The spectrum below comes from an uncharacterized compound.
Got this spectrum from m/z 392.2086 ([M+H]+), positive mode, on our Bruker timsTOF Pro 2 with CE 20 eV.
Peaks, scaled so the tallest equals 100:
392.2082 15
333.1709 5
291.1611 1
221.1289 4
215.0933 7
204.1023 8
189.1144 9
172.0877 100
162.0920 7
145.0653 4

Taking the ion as [M+H]+, the neutral mass is 392.2086 - 1.0073 = 391.2013 Da.
formula_candidates=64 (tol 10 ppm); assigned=C22H25N5O2; error=+1.3 ppm; rdbe=13
How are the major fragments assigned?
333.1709 C20H21N4O+, loss of C2H5NO
221.1289 C12H17N2O2+, loss of C10H9N3
215.0933 C11H11N4O+, loss of C11H15NO
204.1023 C12H14NO2+, loss of C10H12N4
189.1144 C10H13N4+, loss of C12H13NO2
172.0877 C10H10N3+, loss of C12H16N2O2
162.0920 C10H12NO+, loss of C12H14N4O
145.0653 C10H9O+, loss of C12H17N5O
Rough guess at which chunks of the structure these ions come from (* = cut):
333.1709 *C(CC(=O)NC(c1ccccc1)c1n[nH]c(C)n1)c1ccc(C)cc1
221.1289 *NC(=O)CC(NC(C)=O)c1ccc(C)cc1
215.0933 *C(=O)NC(c1ccccc1)c1n[nH]c(C)n1
204.1023 *C(=O)CC(NC(C)=O)c1ccc(C)cc1
Confirmed: CC(=O)NC(CC(=O)NC(c1ccccc1)c1n[nH]c(C)n1)c1ccc(C)cc1 (C22H25N5O2).
